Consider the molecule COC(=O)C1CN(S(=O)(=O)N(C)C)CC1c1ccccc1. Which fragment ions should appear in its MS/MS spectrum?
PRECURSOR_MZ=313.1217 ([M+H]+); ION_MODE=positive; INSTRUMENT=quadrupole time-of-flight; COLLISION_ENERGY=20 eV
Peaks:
High [30-100%] at m/z 281.096 [C13H17N2O3S+],208.044 [C10H10NO2S+].
Mid [5-30%] at m/z 172.077 [C11H10NO+],313.122 [C14H21N2O4S+],268.064 [C12H14NO4S+],236.038 [C11H10NO3S+],108.012 [C2H6NO2S+].
